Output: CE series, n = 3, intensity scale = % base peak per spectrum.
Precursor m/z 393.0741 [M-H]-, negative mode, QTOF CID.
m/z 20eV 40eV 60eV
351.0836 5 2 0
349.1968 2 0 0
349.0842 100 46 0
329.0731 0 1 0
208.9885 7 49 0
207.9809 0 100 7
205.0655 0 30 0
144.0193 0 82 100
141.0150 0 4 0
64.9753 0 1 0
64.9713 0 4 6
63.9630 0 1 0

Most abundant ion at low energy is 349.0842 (C14H16F3N2O3S-); at high energy it is 144.0193 (C7H3F3-).
Annotated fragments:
349.0842 C14H16F3N2O3S-, 208.9885 C7H4F3O2S-, 207.9809 C7H3F3O2S-, 205.0655 C7H13N2O3S-, 144.0193 C7H3F3-
Candidate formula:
C15H17F3N2O5S
What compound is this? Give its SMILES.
CC(C)N1CCN(S(=O)(=O)c2ccc(C(=O)O)c(C(F)(F)F)c2)CC1=O
What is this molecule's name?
4-{[3-oxo-4-(propan-2-yl)piperazin-1-yl]sulfonyl}-2-(trifluoromethyl)benzoic acid
